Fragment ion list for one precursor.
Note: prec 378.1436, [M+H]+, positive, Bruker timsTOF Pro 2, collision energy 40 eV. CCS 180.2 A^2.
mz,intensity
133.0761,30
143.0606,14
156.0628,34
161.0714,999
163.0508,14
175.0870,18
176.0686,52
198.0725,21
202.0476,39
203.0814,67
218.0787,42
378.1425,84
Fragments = 218.0787 C10H11F3NO+; 203.0814 C11H11N2O2+; 202.0476 C9H7F3NO+; 176.0686 C8H9F3N+; 161.0714 C9H9N2O+
Formula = C19H18F3N3O2
Rdbe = 11
Groups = amide; nitrile; benzene ring; pyridine; aryl fluoride
Name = 3-(5-cyano-2,4-dimethyl-6-oxo-1,6-dihydropyridin-3-yl)-N-(2,2-difluoroethyl)-N-(2-fluorophenyl)propanamide
Smiles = Cc1[nH]c(=O)c(C#N)c(C)c1CCC(=O)N(CC(F)F)c1ccccc1F
